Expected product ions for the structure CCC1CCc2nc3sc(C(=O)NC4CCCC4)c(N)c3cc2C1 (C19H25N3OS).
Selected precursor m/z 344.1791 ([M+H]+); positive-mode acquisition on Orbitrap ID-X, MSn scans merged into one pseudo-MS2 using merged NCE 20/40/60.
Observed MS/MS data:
30-100%: 231.0951 259.0900 344.1787
5-30%: 131.0603 175.0325 187.0324
0-5%: 169.0760 187.1230 188.0403 201.0481 202.0559 258.1060
